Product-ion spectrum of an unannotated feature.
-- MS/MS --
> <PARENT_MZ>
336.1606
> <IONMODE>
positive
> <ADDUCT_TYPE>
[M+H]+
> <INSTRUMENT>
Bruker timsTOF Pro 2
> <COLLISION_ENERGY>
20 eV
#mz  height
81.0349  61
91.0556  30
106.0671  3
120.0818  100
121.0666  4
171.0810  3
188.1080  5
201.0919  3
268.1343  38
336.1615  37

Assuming [M+H]+, what neutral mass results? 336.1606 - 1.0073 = 335.1533 Da.
10 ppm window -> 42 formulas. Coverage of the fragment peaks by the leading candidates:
C14H21N7OS +1.5 ppm, 100%
C21H21NO3 +3.5 ppm, 100%
C11H19F2N7O3 +4.7 ppm, 100%
Fragment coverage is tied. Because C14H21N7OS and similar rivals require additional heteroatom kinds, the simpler C21H21NO3 is chosen (+3.5 ppm; RDBE 12).
Interpreting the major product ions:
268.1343 C17H18NO2+, loss of C4H4O
188.1080 C12H14NO+, loss of C9H8O2
121.0666 C8H9O+, loss of C13H13NO2
120.0818 C8H10N+, loss of C13H12O3
91.0556 C7H7+, loss of C14H15NO3; benzyl/tropylium
81.0349 C5H5O+, loss of C16H17NO2
Here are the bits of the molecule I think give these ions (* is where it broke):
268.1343 *CN(Cc1ccccc1)C(=O)Cc1cccc(OC)c1
188.1080 *N(Cc1ccccc1)Cc1ccco1
121.0666 *Cc1cccc(OC)c1
120.0818 *CN(*)Cc1ccccc1
Conclusion: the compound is COc1cccc(CC(=O)N(Cc2ccccc2)Cc2ccco2)c1, formula C21H21NO3.
